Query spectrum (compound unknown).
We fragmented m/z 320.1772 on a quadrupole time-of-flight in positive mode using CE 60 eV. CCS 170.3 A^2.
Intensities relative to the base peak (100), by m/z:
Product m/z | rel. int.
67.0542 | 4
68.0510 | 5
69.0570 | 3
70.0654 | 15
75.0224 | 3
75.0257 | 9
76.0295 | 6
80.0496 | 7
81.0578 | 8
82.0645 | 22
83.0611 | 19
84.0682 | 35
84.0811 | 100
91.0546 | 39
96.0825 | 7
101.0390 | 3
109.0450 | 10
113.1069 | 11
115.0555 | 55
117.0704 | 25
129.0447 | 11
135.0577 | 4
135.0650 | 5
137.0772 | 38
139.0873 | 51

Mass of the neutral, [M+H]+ basis: 320.1772 - 1.0073 = 319.1699 Da
21 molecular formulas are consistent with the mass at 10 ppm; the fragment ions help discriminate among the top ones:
C17H22FN3O2 +1.0 ppm, 96%
C14H23F2N3O3 -2.6 ppm, 88%
C10H19F2N9O +5.8 ppm, 93%
C17H25N3OS -6.0 ppm, 88%
C14H26FN3O2S -9.6 ppm, 90%
The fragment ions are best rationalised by C17H22FN3O2 (delta +1.0 ppm, RDBE 8).
Subformula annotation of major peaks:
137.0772 C9H10F+, loss of C8H13N3O2
117.0704 C9H9+, loss of C8H14FN3O2
91.0546 C7H7+, loss of C10H16FN3O2; benzyl/tropylium
84.0811 C5H10N+, loss of C12H13FN2O2
84.0682 C4H8N2+, loss of C13H15FNO2
Assigned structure Cc1cc(F)ccc1CCNC(=O)N1CCN(C2CC2)C(=O)C1; molecular formula C17H22FN3O2.
